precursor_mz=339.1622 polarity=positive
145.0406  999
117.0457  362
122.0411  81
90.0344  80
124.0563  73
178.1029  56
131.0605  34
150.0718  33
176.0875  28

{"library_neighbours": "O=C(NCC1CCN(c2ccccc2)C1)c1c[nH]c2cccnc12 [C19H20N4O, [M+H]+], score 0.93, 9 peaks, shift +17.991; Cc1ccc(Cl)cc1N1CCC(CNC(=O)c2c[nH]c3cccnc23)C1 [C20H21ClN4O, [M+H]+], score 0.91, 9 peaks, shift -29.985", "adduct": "[M+H]+", "neutral_mass": "338.1543", "formula": "C19H19FN4O", "fragments": "145.0406 C8H5N2O+; 124.0563 C7H7FN+; 122.0411 C7H5FN+", "smiles": "O=C(NCC1CCN(c2ccccc2F)C1)c1c[nH]c2cccnc12", "instrument": "Bruker timsTOF Pro 2", "collision_energy": "60 eV", "ccs": "178.0"}
